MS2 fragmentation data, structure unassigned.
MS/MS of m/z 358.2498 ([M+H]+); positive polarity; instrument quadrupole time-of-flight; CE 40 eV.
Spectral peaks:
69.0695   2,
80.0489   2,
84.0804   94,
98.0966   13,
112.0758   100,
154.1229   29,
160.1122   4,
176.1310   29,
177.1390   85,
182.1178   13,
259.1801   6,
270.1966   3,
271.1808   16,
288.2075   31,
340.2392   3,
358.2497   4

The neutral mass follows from [M+H]+ as 358.2498 - 1.0073 = 357.2425 Da.
21 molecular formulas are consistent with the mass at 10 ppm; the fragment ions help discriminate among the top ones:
C18H32FN3O3 -0.7 ppm, 63%
C21H31N3O2 +2.5 ppm, 76%
C14H28FN9O +6.8 ppm, 73%
C18H35N3O2S -6.9 ppm, 63%
Chosen: C21H31N3O2. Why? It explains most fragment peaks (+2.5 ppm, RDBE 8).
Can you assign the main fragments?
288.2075 C17H26N3O+, loss of C4H6O
271.1808 C17H23N2O+, loss of C4H9NO
177.1390 C11H17N2+, loss of C10H15NO2
176.1310 C11H16N2+, loss of C10H16NO2
154.1229 C9H16NO+, loss of C12H16N2O
112.0758 C6H10NO+, loss of C15H22N2O
84.0804 C5H10N+, loss of C16H22N2O2; tetrahydropyridinium (piperidine type)
Annotation: CC(C)C(=O)N1CCCC(C(=O)N2CCCCCC2c2ccncc2)C1, C21H31N3O2
